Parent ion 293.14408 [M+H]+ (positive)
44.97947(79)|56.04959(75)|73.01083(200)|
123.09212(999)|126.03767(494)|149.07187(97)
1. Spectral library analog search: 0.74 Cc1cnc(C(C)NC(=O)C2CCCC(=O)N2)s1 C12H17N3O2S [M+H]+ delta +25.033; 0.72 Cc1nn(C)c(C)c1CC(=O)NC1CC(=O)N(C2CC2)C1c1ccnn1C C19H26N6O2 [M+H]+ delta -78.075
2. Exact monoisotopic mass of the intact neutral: 292.1358
3. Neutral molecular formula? C14H20N4OS
4. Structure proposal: Cc1csc(C(C)NC(=O)Cc2c(C)nn(C)c2C)n1
5. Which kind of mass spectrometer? Orbitrap ID-X
6. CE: NCE 60%
